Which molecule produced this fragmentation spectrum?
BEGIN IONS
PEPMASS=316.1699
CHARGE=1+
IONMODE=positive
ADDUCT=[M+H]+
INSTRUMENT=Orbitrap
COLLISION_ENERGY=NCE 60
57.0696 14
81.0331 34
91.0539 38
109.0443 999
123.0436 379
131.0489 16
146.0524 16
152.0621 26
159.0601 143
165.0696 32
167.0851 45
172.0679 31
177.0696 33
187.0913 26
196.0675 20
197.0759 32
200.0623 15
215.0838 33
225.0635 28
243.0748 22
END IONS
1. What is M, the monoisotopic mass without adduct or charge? 315.1635
2. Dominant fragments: 167.0851 C13H11+, 109.0443 C7H6F+, 91.0539 C7H7+
3. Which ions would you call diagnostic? 109.0443 = fluorobenzyl; 91.0539 = benzyl/tropylium
4. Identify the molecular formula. C19H22FNO2
5. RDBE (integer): 9
6. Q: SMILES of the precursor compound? Fc1ccccc1COc1cccc(CNCC2CCCO2)c1
